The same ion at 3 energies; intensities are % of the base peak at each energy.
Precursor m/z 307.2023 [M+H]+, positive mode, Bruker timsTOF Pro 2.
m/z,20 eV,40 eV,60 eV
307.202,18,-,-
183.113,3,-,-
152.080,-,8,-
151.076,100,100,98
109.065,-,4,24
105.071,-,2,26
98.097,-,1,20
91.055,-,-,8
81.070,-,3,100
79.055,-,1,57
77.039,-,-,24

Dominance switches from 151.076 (C9H11O2+) to 81.070 (C6H9+) across the collision energy range.
Top-ranked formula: C17H26N2O3. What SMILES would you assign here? CC(=O)N1CCC(CNC(=O)c2cc(C(C)C)oc2C)CC1.
